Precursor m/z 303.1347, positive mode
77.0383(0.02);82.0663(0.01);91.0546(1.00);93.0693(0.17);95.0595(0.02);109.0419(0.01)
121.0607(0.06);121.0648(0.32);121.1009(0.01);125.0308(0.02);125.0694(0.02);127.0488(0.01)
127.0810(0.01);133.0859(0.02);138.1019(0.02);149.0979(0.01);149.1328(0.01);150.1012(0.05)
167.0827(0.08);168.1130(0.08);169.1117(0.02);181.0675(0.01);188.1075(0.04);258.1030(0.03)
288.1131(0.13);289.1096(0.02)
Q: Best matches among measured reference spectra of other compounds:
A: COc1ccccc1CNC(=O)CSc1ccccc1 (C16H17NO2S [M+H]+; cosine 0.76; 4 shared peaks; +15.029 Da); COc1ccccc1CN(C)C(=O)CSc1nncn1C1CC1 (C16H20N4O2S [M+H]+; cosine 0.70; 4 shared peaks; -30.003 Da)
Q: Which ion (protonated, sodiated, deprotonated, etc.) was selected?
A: [M+H]+
Q: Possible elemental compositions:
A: C16H18N2O4 (+2.5 ppm), C14H23O5P (-2.9 ppm), C8H23ClN6O2S (-5.8 ppm), C15H21F2O2P (+8.9 ppm); 40 CHNOPSFCl formulas within 10 ppm
Q: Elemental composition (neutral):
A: C16H18N2O4
Q: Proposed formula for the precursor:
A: C16H19N2O4+
Q: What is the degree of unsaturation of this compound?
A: 9
Q: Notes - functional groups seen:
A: amide; imide; benzene ring
Q: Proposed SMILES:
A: Cc1cccc(OCC(=O)N(C2CC2)C2CC(=O)NC2=O)c1
Q: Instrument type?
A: Bruker timsTOF Pro 2
Q: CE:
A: 40 eV
Q: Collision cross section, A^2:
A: 174.6
